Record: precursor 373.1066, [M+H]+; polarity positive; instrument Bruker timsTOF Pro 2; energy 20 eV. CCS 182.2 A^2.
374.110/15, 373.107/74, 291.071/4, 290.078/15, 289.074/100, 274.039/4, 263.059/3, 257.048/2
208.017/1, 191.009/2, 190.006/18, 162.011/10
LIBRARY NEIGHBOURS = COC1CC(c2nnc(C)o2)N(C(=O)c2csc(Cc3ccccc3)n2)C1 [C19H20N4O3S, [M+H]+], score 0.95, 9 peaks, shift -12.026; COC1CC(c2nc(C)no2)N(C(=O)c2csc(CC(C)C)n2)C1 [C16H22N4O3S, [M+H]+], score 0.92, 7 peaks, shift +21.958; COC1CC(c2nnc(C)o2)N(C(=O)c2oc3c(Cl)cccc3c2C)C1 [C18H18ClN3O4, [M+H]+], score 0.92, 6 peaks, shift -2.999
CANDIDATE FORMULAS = C17H9FN10 (-0.7 ppm), C18H17ClN4O3 (+1.1 ppm), C19H12F4N4 (-1.3 ppm), C15H18ClFN4O4 (-2.0 ppm), C17H14F2N6S (+6.6 ppm); 143 CHNOPSFCl formulas within 10 ppm
FORMULA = C18H17ClN4O3
FRAGMENTS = 289.074 C15H14ClN2O2+, 190.006 C10H5ClNO+, 162.011 C9H5ClN+
SMILES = COC1CC(c2nnc(C)o2)N(C(=O)c2ccc3ccc(Cl)cc3n2)C1
